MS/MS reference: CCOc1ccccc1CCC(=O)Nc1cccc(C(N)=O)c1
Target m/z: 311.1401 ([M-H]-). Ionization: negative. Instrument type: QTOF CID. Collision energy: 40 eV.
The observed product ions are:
Abundant [above 30% of base peak] at m/z 135.057 [C7H7N2O-].
Less abundant [5-30%] at m/z 92.050 [C6H6N-] 119.050 [C8H7O-] 147.045 [C9H7O2-] 175.050 [C9H7N2O2-].
